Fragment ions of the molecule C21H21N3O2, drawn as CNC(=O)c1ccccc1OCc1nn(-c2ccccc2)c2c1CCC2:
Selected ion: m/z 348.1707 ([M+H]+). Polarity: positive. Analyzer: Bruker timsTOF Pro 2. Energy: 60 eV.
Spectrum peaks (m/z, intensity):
# Peak m/z|abundance
156.082|100
197.108|99
117.058|70
77.039|57
130.066|42
170.097|37
182.085|28
104.050|27
